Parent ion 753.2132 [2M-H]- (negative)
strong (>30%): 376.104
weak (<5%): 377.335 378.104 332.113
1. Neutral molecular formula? C19H20FNO4S
2. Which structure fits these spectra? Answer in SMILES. Cc1cc(C(=O)N(CC(=O)O)C2CCOCC2)sc1-c1ccc(F)cc1
3. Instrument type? Bruker timsTOF Pro 2
4. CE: 20 eV
5. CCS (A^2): 268.1
